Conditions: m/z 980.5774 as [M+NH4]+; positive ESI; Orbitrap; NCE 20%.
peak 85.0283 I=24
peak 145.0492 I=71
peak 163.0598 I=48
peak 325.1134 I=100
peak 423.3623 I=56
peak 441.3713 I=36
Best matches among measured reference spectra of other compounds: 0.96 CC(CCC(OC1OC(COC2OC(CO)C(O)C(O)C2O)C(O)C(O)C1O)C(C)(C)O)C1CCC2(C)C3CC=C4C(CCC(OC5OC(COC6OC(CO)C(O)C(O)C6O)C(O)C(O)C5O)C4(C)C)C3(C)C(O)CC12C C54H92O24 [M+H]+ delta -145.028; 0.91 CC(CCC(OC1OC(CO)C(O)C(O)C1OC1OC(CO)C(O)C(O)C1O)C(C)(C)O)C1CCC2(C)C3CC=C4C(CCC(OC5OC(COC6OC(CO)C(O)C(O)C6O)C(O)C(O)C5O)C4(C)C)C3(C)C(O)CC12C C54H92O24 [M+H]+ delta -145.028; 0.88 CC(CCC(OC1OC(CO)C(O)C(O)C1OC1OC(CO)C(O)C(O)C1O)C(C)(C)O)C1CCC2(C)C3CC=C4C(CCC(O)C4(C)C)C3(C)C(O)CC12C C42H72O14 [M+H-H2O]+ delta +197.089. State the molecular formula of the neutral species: C48H82O19. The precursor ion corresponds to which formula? C48H86NO19+. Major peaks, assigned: 441.3713 C30H49O2+, 423.3623 C30H47O+, 163.0598 C6H11O5+, 145.0492 C6H9O4+, 85.0283 C4H5O2+. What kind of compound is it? Lipids and lipid-like molecules > Steroids and steroid derivatives. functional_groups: alcohol, glycoside, steroid-type tetracycle. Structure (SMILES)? CC(CCC(OC1OC(COC2OC(CO)C(O)C(O)C2O)C(O)C(O)C1OC1OC(CO)C(O)C(O)C1O)C(C)(C)O)C1CCC2(C)C3CC=C4C(CCC(O)C4(C)C)C3(C)C(O)CC12C. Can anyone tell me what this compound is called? Mogroside III A1.
